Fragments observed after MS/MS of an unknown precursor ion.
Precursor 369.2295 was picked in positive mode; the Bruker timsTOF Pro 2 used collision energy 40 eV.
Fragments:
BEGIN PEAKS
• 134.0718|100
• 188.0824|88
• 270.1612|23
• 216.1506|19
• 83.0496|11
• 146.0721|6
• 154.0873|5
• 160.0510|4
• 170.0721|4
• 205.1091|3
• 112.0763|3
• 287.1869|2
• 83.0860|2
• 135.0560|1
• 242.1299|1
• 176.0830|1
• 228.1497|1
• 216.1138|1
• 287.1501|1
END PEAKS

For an [M+H]+ ion, the uncharged species has mass 369.2295 - 1.0073 = 368.2222 Da.
Formula: C21H28N4O2, +2.7 ppm, RDBE 10 (one of 38 candidates at 10 ppm).
Major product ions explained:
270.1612 C16H20N3O+, loss of C5H9NO
216.1506 C13H18N3+, loss of C8H11NO2
188.0824 C10H10N3O+, loss of C11H19NO
134.0718 C7H8N3+, loss of C14H21NO2
83.0496 C5H7O+, loss of C16H22N4O
Substructure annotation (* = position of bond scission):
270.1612 *CCC(=O)Nc1nc2ccccc2n1C1CCCCC1
216.1506 *Nc1nc2ccccc2n1C1CCCCC1
188.0824 *CCC(=O)Nc1nc2ccccc2n1*
134.0718 *Nc1nc2ccccc2n1*
Pretty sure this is CC1CC1C(=O)NCCC(=O)Nc1nc2ccccc2n1C1CCCCC1 - formula checks out as C21H28N4O2.
